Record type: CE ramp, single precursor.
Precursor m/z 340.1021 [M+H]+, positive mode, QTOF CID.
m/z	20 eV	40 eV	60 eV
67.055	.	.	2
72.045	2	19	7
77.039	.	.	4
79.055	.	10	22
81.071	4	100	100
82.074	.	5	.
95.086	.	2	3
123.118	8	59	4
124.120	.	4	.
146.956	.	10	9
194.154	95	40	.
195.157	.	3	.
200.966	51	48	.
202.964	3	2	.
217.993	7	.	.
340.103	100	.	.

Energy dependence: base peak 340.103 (C15H23BrN3O+) at low CE -> 81.071 (C6H9+) at high CE.
Key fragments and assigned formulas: 200.966 C6H6BrN2O+; 194.154 C12H20NO+; 146.956 C3H4BrN2+; 123.118 C9H15+; 81.071 C6H9+; 79.055 C6H7+; 72.045 C3H6NO+. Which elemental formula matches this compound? C15H22BrN3O. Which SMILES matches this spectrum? n1(CCC(=O)NC(C)C2CC3CCC2C3)cc(Br)cn1.
